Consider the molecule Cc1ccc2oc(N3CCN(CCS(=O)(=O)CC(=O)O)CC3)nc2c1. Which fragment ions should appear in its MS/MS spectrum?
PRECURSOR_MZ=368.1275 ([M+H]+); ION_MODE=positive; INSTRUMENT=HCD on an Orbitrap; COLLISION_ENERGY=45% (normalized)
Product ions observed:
Tall: 149.0706 [C8H9N2O+], 175.0864 [C10H11N2O+], 82.0648 [C5H8N+]. Medium: 230.1288 [C13H16N3O+], 70.0648 [C4H8N+], 148.0627 [C8H8N2O+], 96.0804 [C6H10N+], 150.0580 [C5H12NO2S+], 201.1020 [C12H13N2O+], 324.1378 [C15H22N3O3S+], 80.0491 [C5H6N+], 84.0679 [C4H8N2+], 134.0597 [C8H8NO+], 161.0705 [C9H9N2O+], 176.0942 [C10H12N2O+], 176.0737 [C7H14NO2S+].
